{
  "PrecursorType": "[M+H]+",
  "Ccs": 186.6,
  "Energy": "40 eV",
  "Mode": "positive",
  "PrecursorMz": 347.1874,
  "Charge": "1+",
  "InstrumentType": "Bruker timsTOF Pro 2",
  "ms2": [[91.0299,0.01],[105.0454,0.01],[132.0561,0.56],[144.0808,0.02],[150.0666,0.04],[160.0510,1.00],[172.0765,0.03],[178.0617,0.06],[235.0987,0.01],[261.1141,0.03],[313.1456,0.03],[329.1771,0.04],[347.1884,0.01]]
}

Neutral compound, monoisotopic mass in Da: 346.1794
Precursor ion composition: C21H23N4O+
Annotated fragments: 329.1771 C21H21N4+, 160.0510 C8H6N3O+, 132.0561 C7H6N3+
How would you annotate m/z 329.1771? C21H21N4+
What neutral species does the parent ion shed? H2O (water) to 329.1771
Give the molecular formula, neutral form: C21H22N4O
In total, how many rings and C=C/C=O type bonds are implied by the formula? 13
Groups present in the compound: amide; benzene ring; pyridine; imidazole
Structure, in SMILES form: Cn1cnc2c(C(=O)N3c4ccccc4C4(C)CCCCC34)ccnc21
